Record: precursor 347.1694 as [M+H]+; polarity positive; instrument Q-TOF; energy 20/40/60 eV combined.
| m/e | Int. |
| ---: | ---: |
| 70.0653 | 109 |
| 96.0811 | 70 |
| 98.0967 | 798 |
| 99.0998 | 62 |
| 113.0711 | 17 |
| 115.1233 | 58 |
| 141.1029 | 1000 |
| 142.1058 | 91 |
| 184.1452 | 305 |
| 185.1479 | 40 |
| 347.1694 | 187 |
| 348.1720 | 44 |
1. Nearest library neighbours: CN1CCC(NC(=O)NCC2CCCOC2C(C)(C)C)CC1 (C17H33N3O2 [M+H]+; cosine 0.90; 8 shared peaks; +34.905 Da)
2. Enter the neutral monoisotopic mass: 346.1617
3. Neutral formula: C15H21F3N4O2
4. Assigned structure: CN1CCC(NC(=O)NCCOc2ccc(C(F)(F)F)cn2)CC1
